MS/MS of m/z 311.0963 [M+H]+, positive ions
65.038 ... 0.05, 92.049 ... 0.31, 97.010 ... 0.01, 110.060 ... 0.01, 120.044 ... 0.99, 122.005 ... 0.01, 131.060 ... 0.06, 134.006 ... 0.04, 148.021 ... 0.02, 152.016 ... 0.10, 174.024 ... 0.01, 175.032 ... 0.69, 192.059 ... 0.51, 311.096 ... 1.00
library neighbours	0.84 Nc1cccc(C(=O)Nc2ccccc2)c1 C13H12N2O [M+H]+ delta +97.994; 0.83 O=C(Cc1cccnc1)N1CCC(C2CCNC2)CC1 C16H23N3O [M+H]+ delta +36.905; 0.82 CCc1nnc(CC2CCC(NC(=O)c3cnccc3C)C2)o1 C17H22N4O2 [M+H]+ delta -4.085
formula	C16H14N4OS
precursor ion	C16H15N4OS+
smiles	O=C(Cc1cccnc1)NCc1nccnc1-c1ccsc1
instrument	Orbitrap ID-X
collision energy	stepped or merged NCE 15/20/30/60
